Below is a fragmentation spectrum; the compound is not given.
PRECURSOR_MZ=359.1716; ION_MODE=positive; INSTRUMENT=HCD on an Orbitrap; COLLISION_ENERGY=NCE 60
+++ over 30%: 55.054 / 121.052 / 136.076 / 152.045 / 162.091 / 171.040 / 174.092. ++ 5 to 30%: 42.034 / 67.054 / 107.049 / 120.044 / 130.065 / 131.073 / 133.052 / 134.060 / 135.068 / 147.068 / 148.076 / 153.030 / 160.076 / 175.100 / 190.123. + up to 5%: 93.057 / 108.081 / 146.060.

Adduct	[M+H]+
Formula	C18H22N4O4
Smiles	COc1ccccc1N1CCC(NC(=O)c2cn(C)c(=O)[nH]c2=O)CC1
